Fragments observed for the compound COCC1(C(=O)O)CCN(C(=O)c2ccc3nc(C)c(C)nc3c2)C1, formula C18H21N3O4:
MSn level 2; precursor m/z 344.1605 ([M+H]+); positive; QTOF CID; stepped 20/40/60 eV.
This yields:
strong (>30%): 185.0720 [C11H9N2O+] 157.0767 [C10H9N2+]
medium (5-30%): 344.1611 [C18H22N3O4+] 109.0765 142.0530 [C9H6N2+] 130.0656 110.0605 [C6H8NO+]
weak (<5%): 210.1492 81.0448 117.0450 156.0687 [C10H8N2+] 142.0866 [C7H12NO2+] 103.0543
Collision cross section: 185.1
